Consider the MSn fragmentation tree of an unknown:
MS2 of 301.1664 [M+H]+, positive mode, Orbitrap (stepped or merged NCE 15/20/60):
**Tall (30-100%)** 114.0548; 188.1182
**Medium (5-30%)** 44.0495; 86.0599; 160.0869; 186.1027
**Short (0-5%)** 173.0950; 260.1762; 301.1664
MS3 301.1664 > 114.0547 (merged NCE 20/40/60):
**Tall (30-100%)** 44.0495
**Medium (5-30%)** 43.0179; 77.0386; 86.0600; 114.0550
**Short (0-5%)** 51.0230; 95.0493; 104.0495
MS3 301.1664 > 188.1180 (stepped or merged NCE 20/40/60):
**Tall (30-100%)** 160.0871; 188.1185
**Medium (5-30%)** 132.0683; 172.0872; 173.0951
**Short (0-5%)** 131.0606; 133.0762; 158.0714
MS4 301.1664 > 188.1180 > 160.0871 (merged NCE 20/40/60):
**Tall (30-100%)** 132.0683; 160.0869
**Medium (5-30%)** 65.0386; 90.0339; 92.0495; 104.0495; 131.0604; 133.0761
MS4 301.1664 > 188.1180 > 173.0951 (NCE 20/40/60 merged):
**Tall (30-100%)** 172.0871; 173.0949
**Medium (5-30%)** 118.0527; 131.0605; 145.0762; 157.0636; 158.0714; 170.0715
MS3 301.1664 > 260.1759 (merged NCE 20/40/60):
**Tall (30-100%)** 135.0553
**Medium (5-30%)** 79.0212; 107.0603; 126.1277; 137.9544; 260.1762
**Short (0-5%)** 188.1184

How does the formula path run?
C16H21N4O2+ -(C11H13N3)-> C5H8NO2+
C16H21N4O2+ -(C5H7NO2)-> C11H14N3+ -(C2H4)-> C9H10N3+
C16H21N4O2+ -(C5H7NO2)-> C11H14N3+ -(CH3)-> C10H11N3+
Formula: C16H20N4O2
Smiles: CC(=O)N(C)CC(=O)N1CCCc2c1ccc1c2ncn1C
